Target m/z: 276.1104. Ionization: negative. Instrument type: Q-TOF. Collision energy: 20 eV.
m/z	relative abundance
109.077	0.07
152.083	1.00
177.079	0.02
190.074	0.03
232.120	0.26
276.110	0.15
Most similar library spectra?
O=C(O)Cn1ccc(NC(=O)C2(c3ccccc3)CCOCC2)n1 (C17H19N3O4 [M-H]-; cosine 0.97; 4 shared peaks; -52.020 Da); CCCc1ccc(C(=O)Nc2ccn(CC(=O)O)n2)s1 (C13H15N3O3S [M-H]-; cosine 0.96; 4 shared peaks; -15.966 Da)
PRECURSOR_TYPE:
[M-H]-
What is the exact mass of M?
277.1175
Possible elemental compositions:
C12H15N5O3 (+0.7 ppm), C7H16ClN9O (+3.8 ppm), C11H19NO7 (+5.5 ppm), C12H18ClF2N3 (+7.0 ppm); 16 CHNOPSFCl formulas within 10 ppm
What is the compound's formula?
C12H15N5O3
Top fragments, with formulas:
232.120 C11H14N5O-, 190.074 C8H8N5O-, 152.083 C7H10N3O-, 109.077 C6H9N2-
Which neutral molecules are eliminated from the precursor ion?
CO2 (carbon dioxide) to 232.120
Annotated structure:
CCCn1cc(C(=O)Nc2ccn(CC(=O)O)n2)cn1
